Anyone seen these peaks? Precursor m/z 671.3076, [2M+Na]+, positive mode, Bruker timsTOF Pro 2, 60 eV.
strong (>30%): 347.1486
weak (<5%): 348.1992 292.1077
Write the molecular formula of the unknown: C18H20N4O2. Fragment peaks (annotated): 347.1486 C18H20N4NaO2+. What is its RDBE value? 11. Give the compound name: N-(2-cyano-2-methylethyl)-N-ethyl-6-methyl-4-oxo-1-phenyl-1,4-dihydropyridazine-3-carboxamide. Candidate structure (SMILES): CCN(CC(C)C#N)C(=O)c1nn(-c2ccccc2)c(C)cc1=O.
